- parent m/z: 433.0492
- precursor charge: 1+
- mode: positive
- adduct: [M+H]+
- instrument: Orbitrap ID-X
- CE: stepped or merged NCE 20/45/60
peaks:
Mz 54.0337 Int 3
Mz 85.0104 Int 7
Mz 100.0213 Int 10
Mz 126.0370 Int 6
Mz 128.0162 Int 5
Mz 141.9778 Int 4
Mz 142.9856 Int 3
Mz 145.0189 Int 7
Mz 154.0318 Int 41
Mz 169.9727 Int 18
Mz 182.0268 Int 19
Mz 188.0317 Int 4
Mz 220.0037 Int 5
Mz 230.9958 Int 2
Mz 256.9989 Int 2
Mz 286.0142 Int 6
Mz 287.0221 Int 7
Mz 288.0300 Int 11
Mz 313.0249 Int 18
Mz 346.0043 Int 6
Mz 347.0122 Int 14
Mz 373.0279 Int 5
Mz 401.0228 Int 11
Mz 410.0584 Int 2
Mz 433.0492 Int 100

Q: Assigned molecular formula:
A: C17H15F3N2O4S2
Q: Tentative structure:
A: COC(=O)C(C)Sc1nc2c(c(=O)n1-c1ccc(OC(F)(F)F)cc1)SCC2
